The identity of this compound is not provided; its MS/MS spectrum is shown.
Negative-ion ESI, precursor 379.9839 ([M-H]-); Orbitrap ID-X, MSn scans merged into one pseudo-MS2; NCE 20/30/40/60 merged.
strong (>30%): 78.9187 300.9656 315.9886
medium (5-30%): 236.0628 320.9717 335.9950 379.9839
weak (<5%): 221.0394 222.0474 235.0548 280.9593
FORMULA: C15H10BrF2N3O2
SMILES: Cn1cnc2c(F)c(Nc3ccc(Br)cc3F)c(C(=O)O)cc21
